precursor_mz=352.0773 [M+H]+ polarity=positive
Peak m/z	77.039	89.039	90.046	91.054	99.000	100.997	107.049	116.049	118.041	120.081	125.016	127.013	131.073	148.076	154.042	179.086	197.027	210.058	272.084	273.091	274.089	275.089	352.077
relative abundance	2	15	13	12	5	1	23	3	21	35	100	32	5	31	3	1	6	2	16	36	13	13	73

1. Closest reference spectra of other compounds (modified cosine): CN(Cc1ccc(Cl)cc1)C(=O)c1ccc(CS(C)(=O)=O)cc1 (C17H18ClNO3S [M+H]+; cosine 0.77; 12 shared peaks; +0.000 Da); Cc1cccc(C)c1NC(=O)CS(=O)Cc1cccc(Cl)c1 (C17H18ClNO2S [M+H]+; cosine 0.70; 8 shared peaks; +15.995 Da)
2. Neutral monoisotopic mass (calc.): 351.0696
3. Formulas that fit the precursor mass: C7H14Cl2F3N9 (-0.3 ppm), C17H18ClNO3S (+1.2 ppm), C13H16F3N3OS2 (+3.8 ppm), C11H20ClF2NO5S (-5.3 ppm); 110 CHNOPSFCl formulas within 10 ppm
4. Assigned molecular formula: C17H18ClNO3S
5. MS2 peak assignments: 272.084 C16H15ClNO+; 148.076 C9H10NO+; 125.016 C7H6Cl+; 120.081 C8H10N+; 107.049 C7H7O+
6. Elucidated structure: CN(Cc1cccc(Cl)c1)C(=O)c1ccc(CS(C)(=O)=O)cc1
7. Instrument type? Bruker timsTOF Pro 2
8. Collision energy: stepped 20/40/60 eV
9. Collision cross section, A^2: 182.3
